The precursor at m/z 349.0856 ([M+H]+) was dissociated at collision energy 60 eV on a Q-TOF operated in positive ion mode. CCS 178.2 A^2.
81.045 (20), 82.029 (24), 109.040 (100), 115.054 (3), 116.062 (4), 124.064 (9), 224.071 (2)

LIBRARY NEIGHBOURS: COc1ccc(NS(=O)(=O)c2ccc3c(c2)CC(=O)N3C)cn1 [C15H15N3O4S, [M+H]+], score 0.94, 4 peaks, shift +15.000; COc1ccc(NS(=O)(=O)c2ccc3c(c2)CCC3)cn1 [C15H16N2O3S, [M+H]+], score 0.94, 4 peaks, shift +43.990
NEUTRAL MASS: 348.0780
FORMULA: C16H16N2O5S
FRAGMENTS: 124.064 C6H8N2O+, 116.062 C9H8+, 115.054 C9H7+, 109.040 C5H5N2O+, 81.045 C4H5N2+
SMILES: COc1ccc(NS(=O)(=O)c2cc(C(=O)O)cc3c2CCC3)cn1
